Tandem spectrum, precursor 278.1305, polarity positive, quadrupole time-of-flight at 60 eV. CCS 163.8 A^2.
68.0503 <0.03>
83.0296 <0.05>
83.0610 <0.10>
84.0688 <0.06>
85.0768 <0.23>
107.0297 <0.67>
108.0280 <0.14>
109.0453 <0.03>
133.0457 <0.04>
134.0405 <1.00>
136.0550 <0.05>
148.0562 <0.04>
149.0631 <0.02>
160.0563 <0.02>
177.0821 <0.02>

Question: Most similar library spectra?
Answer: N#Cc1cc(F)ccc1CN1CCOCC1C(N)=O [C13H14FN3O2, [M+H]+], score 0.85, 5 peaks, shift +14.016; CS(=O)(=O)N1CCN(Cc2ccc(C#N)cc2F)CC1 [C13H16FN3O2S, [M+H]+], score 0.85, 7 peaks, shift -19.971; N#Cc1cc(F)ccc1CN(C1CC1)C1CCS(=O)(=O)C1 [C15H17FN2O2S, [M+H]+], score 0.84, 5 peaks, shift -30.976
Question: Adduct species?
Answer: [M+H]+
Question: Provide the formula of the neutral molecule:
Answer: C14H16FN3O2
Question: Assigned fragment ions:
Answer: 134.0405 C8H5FN+, 107.0297 C7H4F+, 85.0768 C4H9N2+, 84.0688 C4H8N2+, 83.0610 C4H7N2+
Question: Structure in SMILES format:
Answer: N#Cc1ccc(F)cc1CN1CCN(C(=O)CO)CC1
